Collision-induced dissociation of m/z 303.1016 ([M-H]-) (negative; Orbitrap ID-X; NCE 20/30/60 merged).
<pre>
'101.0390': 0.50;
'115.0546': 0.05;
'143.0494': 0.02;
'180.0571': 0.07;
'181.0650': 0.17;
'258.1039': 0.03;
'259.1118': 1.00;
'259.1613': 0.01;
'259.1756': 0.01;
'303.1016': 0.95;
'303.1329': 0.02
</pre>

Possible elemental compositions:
C10H22FO7P (+0.5 ppm), C15H25ClS2 (+0.8 ppm), C10H14F2N6O3 (-2.2 ppm), C20H16O3 (-3.5 ppm), C12H18ClFN4O2 (-4.5 ppm); 27 CHNOPSFCl formulas within 5 ppm
Anyone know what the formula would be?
C20H16O3
What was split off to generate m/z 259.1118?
CO2
Which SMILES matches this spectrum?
O=c1oc2c(c(O)c1Cc1ccccc1)-c1ccccc1CC2
What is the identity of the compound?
2-benzyl-1-hydroxy-5,6-dihydro-3H-benzo[f]chromen-3-one
